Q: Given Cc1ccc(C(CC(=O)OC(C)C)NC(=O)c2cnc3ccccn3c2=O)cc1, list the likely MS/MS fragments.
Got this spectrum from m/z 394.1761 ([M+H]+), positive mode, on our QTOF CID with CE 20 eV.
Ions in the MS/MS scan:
190.062	999
173.035	762
394.177	404
119.086	201
147.081	167
163.113	137
105.070	131
292.108	105
121.065	60
205.123	58
334.119	43
163.076	33
